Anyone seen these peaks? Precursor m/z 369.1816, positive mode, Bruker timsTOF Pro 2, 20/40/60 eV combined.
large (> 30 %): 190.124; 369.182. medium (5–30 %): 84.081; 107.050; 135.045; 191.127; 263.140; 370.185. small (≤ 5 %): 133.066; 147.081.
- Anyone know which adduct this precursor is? [M+H]+
- If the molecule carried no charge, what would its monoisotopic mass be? 368.1736
- Which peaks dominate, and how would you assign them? 263.140 C14H19N2O3+, 190.124 C12H16NO+, 135.045 C8H7O2+, 107.050 C7H7O+, 84.081 C5H10N+
- What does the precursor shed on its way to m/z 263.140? C7H6O
- Write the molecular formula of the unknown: C21H24N2O4
- SMILES: CC1CN(C(C)C(=O)NCc2ccc(C(=O)O)cc2)Cc2ccccc2O1
